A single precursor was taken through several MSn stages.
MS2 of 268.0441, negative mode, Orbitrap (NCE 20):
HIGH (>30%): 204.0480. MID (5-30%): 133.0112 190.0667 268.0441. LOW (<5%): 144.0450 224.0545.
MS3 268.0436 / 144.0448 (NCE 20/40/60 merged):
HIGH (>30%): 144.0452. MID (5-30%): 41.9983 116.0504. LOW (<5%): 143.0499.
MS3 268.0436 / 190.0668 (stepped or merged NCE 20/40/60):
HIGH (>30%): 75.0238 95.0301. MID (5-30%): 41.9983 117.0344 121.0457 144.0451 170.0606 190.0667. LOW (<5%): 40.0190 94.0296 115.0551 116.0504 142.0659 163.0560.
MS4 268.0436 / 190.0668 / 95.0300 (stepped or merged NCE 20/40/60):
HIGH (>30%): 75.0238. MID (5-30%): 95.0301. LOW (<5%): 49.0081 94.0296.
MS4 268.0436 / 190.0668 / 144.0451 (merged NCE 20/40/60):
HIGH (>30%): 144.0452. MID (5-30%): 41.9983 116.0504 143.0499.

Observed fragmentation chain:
C12H11FNO3S-, minus C3H5FO2S gives C9H6NO-
C12H11FNO3S-, minus CH2O2S gives C11H9FNO-, minus C5H5NO gives C6H4F-
C12H11FNO3S-, minus CH2O2S gives C11H9FNO-, minus C2H3F gives C9H6NO-
Q: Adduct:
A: [M-H]-
Q: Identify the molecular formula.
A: C12H12FNO3S
Q: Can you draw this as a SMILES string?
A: C(=O)(O)C1CSC(Cc2ccccc2F)C(=O)N1
